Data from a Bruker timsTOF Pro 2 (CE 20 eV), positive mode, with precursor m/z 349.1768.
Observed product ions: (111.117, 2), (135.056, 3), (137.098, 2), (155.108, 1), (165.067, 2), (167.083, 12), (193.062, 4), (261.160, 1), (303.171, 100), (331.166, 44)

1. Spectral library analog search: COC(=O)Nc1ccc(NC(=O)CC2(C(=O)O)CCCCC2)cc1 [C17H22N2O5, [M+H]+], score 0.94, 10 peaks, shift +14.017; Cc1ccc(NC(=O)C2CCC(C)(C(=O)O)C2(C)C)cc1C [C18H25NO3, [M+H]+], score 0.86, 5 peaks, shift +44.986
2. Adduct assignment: [M+H]+
3. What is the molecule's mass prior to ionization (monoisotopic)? 348.1685
4. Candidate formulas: C18H24N2O5 (+2.9 ppm), C16H26F2N2O2S (+3.5 ppm), C12H25N6O4P (+5.8 ppm), C23H24O3 (-8.7 ppm); 51 CHNOPSFCl formulas within 10 ppm
5. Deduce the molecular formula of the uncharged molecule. C18H24N2O5
6. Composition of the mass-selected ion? C18H25N2O5+
7. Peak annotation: 331.166 C18H23N2O4+, 303.171 C17H23N2O3+, 167.083 C8H11N2O2+
8. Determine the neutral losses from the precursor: H2O (water) to 331.166; CH2O2 (formic acid (or H2O + CO)) to 303.171
9. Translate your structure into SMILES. COC(=O)Nc1ccc(NC(=O)CC2(C(=O)O)CCCCCC2)cc1
